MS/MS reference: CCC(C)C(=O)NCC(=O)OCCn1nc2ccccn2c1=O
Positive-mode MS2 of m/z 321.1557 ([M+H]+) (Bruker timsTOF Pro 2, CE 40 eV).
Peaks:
<pre>
78.0339 8
85.0649 17
86.0967 18
93.0451 33
107.0607 6
114.0918 4
119.0610 10
134.0711 5
136.0514 11
142.0867 3
162.0669 100
180.0775 57
</pre>
